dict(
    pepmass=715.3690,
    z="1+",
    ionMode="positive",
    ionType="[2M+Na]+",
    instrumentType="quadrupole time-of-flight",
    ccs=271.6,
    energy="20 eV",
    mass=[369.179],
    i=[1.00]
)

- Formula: C19H26N2O4
